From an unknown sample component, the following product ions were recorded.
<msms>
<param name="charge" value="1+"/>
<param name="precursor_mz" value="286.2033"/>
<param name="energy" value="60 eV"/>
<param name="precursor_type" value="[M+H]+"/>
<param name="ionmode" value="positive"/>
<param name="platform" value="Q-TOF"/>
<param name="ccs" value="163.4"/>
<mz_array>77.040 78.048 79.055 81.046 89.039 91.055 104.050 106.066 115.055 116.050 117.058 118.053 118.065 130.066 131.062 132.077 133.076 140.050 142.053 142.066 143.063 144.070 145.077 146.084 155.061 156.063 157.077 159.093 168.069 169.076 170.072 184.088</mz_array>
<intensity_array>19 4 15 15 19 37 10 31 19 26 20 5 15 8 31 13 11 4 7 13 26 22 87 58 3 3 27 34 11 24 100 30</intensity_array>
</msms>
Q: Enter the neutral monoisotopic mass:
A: 285.1953
Q: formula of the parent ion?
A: C16H24N5+
Q: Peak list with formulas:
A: 170.072 C10H8N3+, 159.093 C10H11N2+, 146.084 C9H10N2+, 145.077 C9H9N2+, 91.055 C7H7+
Q: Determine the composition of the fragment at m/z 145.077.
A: C9H9N2+
Q: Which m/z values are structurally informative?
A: 91.055 = benzyl/tropylium
Q: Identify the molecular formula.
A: C16H23N5
Q: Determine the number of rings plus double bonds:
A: 8
Q: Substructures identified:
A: tertiary amine, aniline nitrogen, benzene ring, piperazine, pyrazole
Q: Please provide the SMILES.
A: CN1CCN(Cc2cccc(NCc3cc[nH]n3)c2)CC1
